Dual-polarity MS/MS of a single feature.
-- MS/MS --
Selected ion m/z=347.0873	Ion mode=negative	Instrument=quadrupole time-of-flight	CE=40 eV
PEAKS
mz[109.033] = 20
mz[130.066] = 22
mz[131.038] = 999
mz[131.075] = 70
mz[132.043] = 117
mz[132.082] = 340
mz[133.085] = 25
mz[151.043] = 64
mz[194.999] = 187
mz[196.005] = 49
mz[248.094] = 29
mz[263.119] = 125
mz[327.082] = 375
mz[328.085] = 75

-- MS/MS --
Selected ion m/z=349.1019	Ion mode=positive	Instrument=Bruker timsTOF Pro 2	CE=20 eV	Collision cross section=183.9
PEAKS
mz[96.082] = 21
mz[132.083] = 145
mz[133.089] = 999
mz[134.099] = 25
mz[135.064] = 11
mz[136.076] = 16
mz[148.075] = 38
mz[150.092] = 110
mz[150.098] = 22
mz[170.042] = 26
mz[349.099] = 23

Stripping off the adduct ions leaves 348.0946 from 347.0873 as [M-H]-, 348.0946 from 349.1019 as [M+H]+.
{"formula": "C17H17FN2O3S", "fragments": "from the [M-H]- precursor, 327.082 C17H15N2O3S-, 194.999 C8H5NO3S-, 132.082 C9H10N-, 131.075 C9H9N-, 131.038 C8H5NO-", "smiles": "CC(=O)Nc1cc(S(=O)(=O)Nc2ccc3c(c2)CCC3)ccc1F"}
